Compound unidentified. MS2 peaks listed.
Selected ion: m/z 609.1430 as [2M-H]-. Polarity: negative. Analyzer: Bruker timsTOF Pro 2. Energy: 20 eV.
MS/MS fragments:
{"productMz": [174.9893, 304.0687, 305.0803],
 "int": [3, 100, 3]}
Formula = C12H19NO4S2
Smiles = s1c(C)cc(S(=O)(=O)N(CC(=O)O)CC(C)C)c1C
